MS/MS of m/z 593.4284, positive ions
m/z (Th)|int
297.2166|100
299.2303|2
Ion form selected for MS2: [2M+H]+
Neutral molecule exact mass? 296.2100
Deduce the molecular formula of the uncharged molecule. C16H28N2O3
What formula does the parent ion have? C32H57N4O6+
MS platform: Bruker timsTOF Pro 2
CE: 20 eV
CCS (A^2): 252.7
